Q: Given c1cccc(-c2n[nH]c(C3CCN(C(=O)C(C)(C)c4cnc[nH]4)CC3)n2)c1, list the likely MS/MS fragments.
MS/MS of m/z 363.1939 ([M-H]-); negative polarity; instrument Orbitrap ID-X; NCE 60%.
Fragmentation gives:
Peak m/z | INTENSITY (%) | ion
41.9983 | 15 | CNO-
170.0717 | 86 | C10H8N3-
198.1030 | 44 | C12H12N3-
225.1146 | 29 | C13H13N4-
227.1296 | 100 | C13H15N4-
